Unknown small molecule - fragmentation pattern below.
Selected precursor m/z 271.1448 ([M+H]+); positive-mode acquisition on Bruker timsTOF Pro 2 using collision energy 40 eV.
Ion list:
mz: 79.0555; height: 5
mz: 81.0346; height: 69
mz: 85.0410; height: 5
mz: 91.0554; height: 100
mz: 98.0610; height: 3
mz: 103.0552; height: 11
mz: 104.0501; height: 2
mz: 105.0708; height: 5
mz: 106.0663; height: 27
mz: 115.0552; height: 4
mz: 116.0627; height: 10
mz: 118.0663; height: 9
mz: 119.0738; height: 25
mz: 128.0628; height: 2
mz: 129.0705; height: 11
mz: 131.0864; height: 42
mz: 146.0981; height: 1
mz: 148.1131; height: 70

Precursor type [M+H]+; M(neutral) = 271.1448 - 1.0073 = 270.1375 Da.
We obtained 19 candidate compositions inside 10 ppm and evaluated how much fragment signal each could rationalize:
C13H19FN2O3 -1.7 ppm, 96%
C16H18N2O2 +2.6 ppm, 100%
C11H19ClN6 +5.7 ppm, 77%
C9H15FN8O +8.3 ppm, 100%
C13H22N2O2S -9.9 ppm, 96%
Parsimony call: C16H18N2O2 (+2.6 ppm, RDBE 9) beats C9H15FN8O, which covers the fragments equally but needs more heteroatom kinds.
Major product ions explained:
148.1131 C10H14N+, loss of C6H5NO2
131.0864 C10H11+, loss of C6H8N2O2
129.0705 C10H9+, loss of C6H10N2O2
119.0738 C8H9N+, loss of C8H10NO2
103.0552 C8H7+, loss of C8H12N2O2
91.0554 C7H7+, loss of C9H12N2O2
81.0346 C5H5O+, loss of C11H14N2O
The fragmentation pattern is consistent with c1ccc(C2(CNC(=O)NCc3ccco3)CC2)cc1, formula C16H18N2O2.
Closely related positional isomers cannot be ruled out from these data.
